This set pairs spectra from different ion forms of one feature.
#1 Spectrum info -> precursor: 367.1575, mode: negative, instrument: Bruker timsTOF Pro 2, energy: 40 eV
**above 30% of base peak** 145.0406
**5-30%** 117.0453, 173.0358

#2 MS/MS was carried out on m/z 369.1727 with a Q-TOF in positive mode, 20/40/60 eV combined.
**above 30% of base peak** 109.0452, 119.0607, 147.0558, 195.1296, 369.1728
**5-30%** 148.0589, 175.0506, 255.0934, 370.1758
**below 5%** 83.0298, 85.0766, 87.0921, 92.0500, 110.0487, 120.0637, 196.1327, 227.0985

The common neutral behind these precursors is 368.1648 from 367.1575 as [M-H]-, 368.1654 from 369.1727 as [M+H]+.
Formula	C20H21FN4O2
Fragments	from the [M-H]- precursor, 173.0358 C9H5N2O2-, 145.0406 C8H5N2O-, 117.0453 C7H5N2-
Smiles	c1cc(F)cc(CN2CCN(C(=O)Cn3c(=O)[nH]c4ccccc43)CC2)c1
